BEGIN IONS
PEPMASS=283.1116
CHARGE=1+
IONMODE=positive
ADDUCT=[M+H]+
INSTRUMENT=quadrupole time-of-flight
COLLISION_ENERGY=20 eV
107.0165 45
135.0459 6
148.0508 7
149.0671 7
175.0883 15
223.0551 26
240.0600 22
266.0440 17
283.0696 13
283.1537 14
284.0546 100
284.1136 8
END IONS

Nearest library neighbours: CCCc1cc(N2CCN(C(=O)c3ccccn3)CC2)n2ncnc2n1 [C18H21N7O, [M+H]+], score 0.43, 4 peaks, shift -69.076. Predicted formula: C13H18N2O3S. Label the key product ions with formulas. 223.0551 C10H11N2O2S+; 135.0459 C5H11O2S+; 107.0165 C3H7O2S+. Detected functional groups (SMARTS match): sulfone, nitrile, pyridine. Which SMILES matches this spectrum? C(C)(C)S(=O)(=O)CCCn1ccc(C)c(C#N)c1=O.
